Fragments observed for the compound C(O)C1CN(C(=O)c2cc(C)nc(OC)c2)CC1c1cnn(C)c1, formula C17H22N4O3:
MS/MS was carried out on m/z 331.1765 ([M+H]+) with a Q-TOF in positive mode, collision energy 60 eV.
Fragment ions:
80.050 462
92.050 578
94.066 316
95.061 730
108.045 369
109.052 385
121.077 310
123.068 999
